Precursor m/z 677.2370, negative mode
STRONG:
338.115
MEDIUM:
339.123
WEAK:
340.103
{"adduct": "[2M-H]-", "neutral_mass": "339.1228", "formula": "C13H20F3N3O2S", "precursor_ion": "C26H39F6N6O4S2-", "instrument": "Bruker timsTOF Pro 2", "collision_energy": "40 eV", "ccs": "240.9"}
